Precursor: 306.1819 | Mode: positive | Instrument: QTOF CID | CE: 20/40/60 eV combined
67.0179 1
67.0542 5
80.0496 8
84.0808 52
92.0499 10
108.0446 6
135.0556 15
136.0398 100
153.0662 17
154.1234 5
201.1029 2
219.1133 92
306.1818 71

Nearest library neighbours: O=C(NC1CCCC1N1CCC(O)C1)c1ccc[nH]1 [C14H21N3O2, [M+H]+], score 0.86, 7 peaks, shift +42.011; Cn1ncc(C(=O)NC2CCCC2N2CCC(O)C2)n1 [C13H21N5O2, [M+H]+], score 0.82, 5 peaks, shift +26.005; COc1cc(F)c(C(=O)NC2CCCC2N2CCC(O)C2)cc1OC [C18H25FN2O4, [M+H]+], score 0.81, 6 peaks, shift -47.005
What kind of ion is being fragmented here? [M+H]+
What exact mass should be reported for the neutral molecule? 305.1739
Formulas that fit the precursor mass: C16H23N3O3 (+2.2 ppm), C14H20FN7 (-5.9 ppm), C9H20FN9O2 (+7.3 ppm); 15 CHNOPSFCl formulas within 10 ppm
Neutral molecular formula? C16H23N3O3
Molecular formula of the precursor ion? C16H24N3O3+
Major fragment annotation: 219.1133 C12H15N2O2+, 136.0398 C7H6NO2+, 84.0808 C5H10N+
Enter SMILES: C1(N2CCC(O)C2)CCCC1NC(=O)c1c[nH]c(C)cc1=O
Identify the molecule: N-[(1R,2S)-2-(3-hydroxypyrrolidin-1-yl)cyclopentyl]-6-methyl-4-oxo-1,4-dihydropyridine-3-carboxamide
